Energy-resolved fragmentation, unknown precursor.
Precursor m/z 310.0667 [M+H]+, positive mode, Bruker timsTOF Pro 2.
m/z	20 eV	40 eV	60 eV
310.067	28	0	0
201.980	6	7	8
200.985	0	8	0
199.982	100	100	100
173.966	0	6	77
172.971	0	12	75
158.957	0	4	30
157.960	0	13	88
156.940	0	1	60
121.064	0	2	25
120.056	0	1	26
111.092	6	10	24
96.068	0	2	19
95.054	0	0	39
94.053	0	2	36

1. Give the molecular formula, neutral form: C12H16BrN5
2. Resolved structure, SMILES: CC(C)c1nccn1CCNc1ncc(Br)cn1
